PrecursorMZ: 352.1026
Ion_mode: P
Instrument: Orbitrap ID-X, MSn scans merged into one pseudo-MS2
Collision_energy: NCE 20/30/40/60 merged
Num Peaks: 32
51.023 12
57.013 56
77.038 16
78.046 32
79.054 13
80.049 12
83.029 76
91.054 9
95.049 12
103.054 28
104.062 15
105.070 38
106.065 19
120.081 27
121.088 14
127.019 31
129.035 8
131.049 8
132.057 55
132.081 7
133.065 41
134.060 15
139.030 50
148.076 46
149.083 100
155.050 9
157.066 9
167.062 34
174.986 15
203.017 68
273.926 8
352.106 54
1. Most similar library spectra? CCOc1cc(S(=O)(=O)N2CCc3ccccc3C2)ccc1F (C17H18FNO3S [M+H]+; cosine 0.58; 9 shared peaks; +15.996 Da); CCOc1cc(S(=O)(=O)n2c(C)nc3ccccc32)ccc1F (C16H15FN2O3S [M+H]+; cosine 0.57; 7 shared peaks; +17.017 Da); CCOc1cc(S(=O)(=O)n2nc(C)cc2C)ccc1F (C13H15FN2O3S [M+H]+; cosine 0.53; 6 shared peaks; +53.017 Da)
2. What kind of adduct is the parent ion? [M+H-H2O]+
3. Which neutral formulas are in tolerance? C11H16N9O4P (-1.1 ppm), C11H20ClN5O7 (+2.1 ppm), C17H20FNO5S (+3.4 ppm), C17H15N5O5 (-3.9 ppm), C10H20F4N3O5P (-4.8 ppm); 52 CHNOPSFCl formulas within 5 ppm
4. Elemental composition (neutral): C17H20FNO5S
5. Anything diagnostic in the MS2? 77.038 = phenyl
6. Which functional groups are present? alcohol, sulfonamide, benzene ring, furan, aryl fluoride
7. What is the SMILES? CCOc1ccc(S(=O)(=O)NCC(O)(c2ccco2)C2CC2)cc1F
